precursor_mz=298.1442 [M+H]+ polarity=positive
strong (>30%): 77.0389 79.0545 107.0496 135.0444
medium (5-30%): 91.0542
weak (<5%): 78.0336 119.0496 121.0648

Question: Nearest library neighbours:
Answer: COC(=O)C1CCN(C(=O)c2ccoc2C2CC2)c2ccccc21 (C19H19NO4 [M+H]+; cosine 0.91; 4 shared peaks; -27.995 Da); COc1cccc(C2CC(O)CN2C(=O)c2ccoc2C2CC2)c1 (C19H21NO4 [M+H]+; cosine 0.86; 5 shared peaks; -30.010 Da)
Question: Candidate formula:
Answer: C18H19NO3
Question: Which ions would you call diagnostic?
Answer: 77.0389 = phenyl
Question: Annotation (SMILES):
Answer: Cc1ccc(C(=O)N2CCC(Oc3ccccc3)C2)cc1O
Question: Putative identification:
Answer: 2-methyl-5-[(3S)-3-phenoxypyrrolidine-1-carbonyl]phenol
Question: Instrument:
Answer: Bruker timsTOF Pro 2
Question: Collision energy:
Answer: 60 eV
Question: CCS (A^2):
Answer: 170.5
